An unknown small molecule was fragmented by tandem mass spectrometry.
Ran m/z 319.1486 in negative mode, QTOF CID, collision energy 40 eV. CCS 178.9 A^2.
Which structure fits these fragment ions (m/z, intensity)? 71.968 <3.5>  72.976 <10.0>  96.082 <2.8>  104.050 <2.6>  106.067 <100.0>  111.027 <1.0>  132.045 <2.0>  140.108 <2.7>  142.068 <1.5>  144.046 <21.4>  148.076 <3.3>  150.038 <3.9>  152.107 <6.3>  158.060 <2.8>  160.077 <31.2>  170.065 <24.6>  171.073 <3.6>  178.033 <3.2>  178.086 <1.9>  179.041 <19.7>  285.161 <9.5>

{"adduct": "[M-H]-", "formula": "C17H24N2O2S", "name": "N-(2-methylcyclopentyl)-2-({[(4-methylphenyl)carbamoyl]methyl}sulfanyl)acetamide", "smiles": "Cc1ccc(NC(=O)CSCC(=O)NC2CCCC2C)cc1"}
